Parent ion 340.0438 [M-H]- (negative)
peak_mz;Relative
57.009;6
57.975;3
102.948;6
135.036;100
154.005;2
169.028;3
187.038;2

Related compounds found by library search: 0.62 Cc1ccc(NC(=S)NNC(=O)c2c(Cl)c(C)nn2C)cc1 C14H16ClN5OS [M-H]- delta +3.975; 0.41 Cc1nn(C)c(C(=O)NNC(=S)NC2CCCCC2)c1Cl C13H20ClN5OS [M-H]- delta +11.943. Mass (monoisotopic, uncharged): 341.0513. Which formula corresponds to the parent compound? C13H13ClFN5OS. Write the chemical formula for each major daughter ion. 57.975 CNS-; 57.009 CHN2O-. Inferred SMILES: Cc1c(Cl)c(C(=O)NNC(=S)Nc2ccc(F)cc2)nn1C. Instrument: Orbitrap ID-X. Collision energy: 60% (normalized).
